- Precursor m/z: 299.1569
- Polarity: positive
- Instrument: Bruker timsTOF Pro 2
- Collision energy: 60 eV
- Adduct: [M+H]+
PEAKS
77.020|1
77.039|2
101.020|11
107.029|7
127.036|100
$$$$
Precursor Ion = C15H21F2N2O2+
Formula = C15H20F2N2O2
Rdbe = 6
Groups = amide, methoxy, tertiary amine, benzene ring, pyrrolidine, aryl fluoride
Name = 1-[(3,4-difluorophenyl)methyl]-2-(methoxymethyl)-N-methylpyrrolidine-2-carboxamide
Smiles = CNC(=O)C1(COC)CCCN1Cc1ccc(F)c(F)c1
